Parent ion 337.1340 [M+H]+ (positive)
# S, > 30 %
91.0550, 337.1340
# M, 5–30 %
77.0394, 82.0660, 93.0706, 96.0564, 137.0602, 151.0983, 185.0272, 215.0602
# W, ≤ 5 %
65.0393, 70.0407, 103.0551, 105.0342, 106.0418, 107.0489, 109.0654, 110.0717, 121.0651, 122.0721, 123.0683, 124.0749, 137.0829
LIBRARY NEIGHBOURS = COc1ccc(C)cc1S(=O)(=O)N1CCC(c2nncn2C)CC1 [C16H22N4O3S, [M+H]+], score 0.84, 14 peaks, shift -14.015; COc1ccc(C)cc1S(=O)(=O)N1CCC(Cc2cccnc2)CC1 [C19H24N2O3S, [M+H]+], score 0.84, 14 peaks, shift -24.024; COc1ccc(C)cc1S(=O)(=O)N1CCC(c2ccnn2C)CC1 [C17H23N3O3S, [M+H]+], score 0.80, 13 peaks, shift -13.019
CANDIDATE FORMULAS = C15H20N4O3S (+3.3 ppm), C21H21O2P (-3.5 ppm), C10H21ClN8OS (+5.9 ppm), C12H18F2N4O5 (+6.5 ppm), C15H23ClF2N2S (+8.5 ppm); 62 CHNOPSFCl formulas within 10 ppm
FORMULA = C15H20N4O3S
FRAGMENTS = 185.0272 C8H9O3S+, 151.0983 C7H11N4+, 109.0654 C7H9O+, 96.0564 C4H6N3+, 93.0706 C7H9+, 91.0550 C7H7+, 82.0660 C5H8N+, 77.0394 C6H5+
GROUPS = methoxy; sulfonamide; benzene ring; piperidine
SMILES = COc1ccc(C)cc1S(=O)(=O)N1CCC(c2nnc[nH]2)CC1
INSTRUMENT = Bruker timsTOF Pro 2
COLLISION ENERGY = 20/40/60 eV combined
CCS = 177.7
